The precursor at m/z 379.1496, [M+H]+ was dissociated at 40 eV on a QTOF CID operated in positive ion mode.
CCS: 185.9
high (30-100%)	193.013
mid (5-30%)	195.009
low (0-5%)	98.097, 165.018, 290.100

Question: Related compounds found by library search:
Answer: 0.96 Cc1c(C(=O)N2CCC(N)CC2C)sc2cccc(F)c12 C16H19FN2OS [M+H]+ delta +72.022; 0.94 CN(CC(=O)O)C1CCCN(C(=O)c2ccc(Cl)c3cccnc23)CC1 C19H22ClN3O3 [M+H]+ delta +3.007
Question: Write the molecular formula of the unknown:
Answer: C19H23FN2O3S
Question: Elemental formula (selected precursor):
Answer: C19H24FN2O3S+
Question: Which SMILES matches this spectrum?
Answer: Cc1c(C(=O)N2CCCC(N(C)CC(=O)O)CC2)sc2cccc(F)c12
Question: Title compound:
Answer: 2-{[1-(4-fluoro-3-methyl-1-benzothiophene-2-carbonyl)azepan-4-yl](methyl)amino}acetic acid
